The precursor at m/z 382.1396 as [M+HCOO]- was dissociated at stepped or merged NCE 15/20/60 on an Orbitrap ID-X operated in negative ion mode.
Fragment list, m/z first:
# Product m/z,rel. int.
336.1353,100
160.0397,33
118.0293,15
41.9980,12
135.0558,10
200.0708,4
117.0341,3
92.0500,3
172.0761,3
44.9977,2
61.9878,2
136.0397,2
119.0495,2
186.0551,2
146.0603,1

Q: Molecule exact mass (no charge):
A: 337.1426
Q: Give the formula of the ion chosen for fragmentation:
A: C20H20N3O5-
Q: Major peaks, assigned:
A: 336.1353 C19H18N3O3-, 160.0397 C9H6NO2-, 118.0293 C7H4NO-
Q: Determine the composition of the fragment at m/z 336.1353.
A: C19H18N3O3-
Q: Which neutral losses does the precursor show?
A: CH2O2 (formic acid from the adduct) to 336.1353
Q: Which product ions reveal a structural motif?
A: 41.9980 = cyanate
Q: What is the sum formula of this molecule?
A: C19H19N3O3
Q: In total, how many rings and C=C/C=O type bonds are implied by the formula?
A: 12
Q: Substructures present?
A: amide; benzene ring; pyridine
Q: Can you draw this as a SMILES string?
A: Cc1ccc(C(=O)NCCCNc2cc(=O)oc3ccccc23)cn1
